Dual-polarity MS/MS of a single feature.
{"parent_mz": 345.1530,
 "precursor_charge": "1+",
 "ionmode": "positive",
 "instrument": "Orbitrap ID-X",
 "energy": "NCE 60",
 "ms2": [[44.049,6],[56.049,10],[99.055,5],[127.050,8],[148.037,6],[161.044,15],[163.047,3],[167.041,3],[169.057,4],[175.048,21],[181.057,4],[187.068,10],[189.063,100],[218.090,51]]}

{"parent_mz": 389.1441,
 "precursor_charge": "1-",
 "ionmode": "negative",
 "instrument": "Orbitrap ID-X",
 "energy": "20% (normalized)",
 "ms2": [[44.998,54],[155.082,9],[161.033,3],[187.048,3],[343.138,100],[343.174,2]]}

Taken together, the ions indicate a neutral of 344.1457 from 345.1530 as [M+H]+, 344.1459 from 389.1441 as [M+HCOO]-.
{"formula": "C15H19F3N4O2", "fragments": "from the [M+HCOO]- precursor, 343.138 C15H18F3N4O2-, 187.048 C8H6F3N2-, 155.082 C7H11N2O2-", "smiles": "CC(C)CNC(=O)N1CCN(c2ccnc(C(F)(F)F)c2)C(=O)C1"}
